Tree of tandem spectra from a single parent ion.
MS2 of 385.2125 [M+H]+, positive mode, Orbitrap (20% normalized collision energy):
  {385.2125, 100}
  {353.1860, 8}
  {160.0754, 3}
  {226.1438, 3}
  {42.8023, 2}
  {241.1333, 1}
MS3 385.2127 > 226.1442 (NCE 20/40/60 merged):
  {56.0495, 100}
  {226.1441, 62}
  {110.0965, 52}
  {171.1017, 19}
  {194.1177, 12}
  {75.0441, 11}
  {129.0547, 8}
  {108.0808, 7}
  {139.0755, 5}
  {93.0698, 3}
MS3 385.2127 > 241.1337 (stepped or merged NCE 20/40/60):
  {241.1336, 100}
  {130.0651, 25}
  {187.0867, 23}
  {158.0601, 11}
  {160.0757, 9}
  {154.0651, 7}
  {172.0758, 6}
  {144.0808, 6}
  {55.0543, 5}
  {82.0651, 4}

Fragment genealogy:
C22H29N2O4+ -(C10H9NO)-> C12H20NO3+
C22H29N2O4+ -(C7H12O3)-> C15H17N2O+
{"formula": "C22H28N2O4", "class": "Indolizidines", "smiles": "CCC1CN2CCC3(C(=O)Nc4ccccc43)C2CC1C(=COC)C(=O)OC"}
